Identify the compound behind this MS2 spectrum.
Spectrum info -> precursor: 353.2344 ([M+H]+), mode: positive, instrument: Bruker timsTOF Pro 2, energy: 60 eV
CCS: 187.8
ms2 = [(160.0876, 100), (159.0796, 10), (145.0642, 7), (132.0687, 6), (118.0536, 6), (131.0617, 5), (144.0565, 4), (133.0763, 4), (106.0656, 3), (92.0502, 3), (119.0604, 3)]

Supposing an [M+H]+ ion, M works out to 353.2344 - 1.0073 = 352.2271 Da.
Formula: C21H28N4O, +2.3 ppm, RDBE 10 (one of 26 candidates at 10 ppm).
Annotated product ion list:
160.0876 C9H10N3+, loss of C12H19NO
159.0796 C11H11O+, loss of C10H18N4
145.0642 C10H9O+, loss of C11H20N4
144.0565 C8H6N3+, loss of C13H23NO
131.0617 C8H7N2+, loss of C13H22N2O
Which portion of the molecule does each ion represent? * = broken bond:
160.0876 *Cc1cnc2c(c1)c(C)nn2C
144.0565 *c1cnc2c(c1)c(C)nn2C
Match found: C21H28N4O / CCC(C)(O)CN(Cc1ccccc1)Cc1cnc2c(c1)c(C)nn2C
